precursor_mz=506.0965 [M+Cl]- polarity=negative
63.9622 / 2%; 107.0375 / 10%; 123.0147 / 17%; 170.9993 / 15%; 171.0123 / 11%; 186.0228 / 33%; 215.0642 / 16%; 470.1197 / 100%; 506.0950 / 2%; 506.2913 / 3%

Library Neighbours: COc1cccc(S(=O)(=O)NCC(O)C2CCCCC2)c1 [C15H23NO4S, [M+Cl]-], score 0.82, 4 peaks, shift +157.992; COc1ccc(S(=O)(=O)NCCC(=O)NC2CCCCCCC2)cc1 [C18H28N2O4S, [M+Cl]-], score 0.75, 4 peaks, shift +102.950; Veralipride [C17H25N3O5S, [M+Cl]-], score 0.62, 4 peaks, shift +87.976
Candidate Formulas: C18H25F4N3O3S2 (-0.5 ppm), C12H25ClF3N7O5S (-1.6 ppm), C23H25N3O4S2 (-3.3 ppm); 162 CHNOPSFCl formulas within 5 ppm
Formula: C23H25N3O4S2
Precursor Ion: C23H25ClN3O4S2-
Fragments: 470.1197 C23H24N3O4S2-; 215.0642 C12H11N2S-; 186.0228 C7H8NO3S-; 171.0123 C7H7O3S-; 123.0147 C6H5NS-
Neutral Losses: ClH (hydrogen chloride) to 470.1197
Groups: amide, methoxy, aniline nitrogen, sulfonamide, benzene ring
Smiles: COc1ccc(S(=O)(=O)NCCCC(=O)Nc2ccc(Sc3ccc(N)cc3)cc2)cc1
Name: BI-6C9
Instrument: Orbitrap ID-X, MSn scans merged into one pseudo-MS2
Collision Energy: stepped or merged NCE 15/20/40/60
